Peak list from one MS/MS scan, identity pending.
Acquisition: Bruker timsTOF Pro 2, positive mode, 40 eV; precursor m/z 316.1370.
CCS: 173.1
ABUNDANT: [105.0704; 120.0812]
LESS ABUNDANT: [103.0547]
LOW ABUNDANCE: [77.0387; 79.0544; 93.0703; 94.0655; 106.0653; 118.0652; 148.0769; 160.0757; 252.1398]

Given [M+H]+, one obtains M = 316.1370 - 1.0073 = 315.1297 Da.
The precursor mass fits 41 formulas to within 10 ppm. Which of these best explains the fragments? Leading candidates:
C18H21NO2S +1.3 ppm, 100%
C10H17N7O5 +1.9 ppm, 100%
C15H23Cl2N3 +9.0 ppm, 100%
Tie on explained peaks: C18H21NO2S vs C10H17N7O5. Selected C18H21NO2S at +1.3 ppm, RDBE 9.
Formulas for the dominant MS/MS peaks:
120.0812 C8H10N+, loss of C10H12O2S
118.0652 C8H8N+, loss of C10H14O2S
105.0704 C8H9+, loss of C10H13NO2S
103.0547 C8H7+, loss of C10H15NO2S
93.0703 C7H9+, loss of C11H13NO2S
79.0544 C6H7+, loss of C12H15NO2S
77.0387 C6H5+, loss of C12H17NO2S; phenyl
These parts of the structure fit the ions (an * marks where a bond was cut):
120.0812 *Cc1cccc(N*)c1C
118.0652 *Cc1cccc(N*)c1C
105.0704 *Cc1ccc(C)cc1
103.0547 *Cc1ccc(C)cc1
Hit: N-[3-(methanesulfinylmethyl)-2-methylphenyl]-2-(4-methylphenyl)acetamide, C18H21NO2S, Cc1ccc(CC(=O)Nc2cccc(CS(C)=O)c2C)cc1
